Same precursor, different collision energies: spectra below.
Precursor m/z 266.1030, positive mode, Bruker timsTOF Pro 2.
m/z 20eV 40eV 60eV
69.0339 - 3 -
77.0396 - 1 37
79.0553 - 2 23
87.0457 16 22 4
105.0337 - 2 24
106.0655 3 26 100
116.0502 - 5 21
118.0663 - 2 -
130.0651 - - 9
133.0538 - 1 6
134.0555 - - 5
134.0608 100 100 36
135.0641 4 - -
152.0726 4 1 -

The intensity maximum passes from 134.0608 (C8H8NO+) at low energy to 106.0655 (C7H8N+) at high energy.
Q: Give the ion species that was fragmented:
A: [M+H]+
Q: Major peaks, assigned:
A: 134.0608 C8H8NO+, 116.0502 C8H6N+, 106.0655 C7H8N+, 105.0337 C7H5O+, 87.0457 C4H7O2+, 79.0553 C6H7+, 77.0396 C6H5+
Q: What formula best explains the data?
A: C13H15NO5
Q: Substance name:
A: 2-[2-(1,4-dioxane-2-amido)phenyl]acetic acid
Q: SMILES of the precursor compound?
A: c1cccc(NC(=O)C2COCCO2)c1CC(=O)O
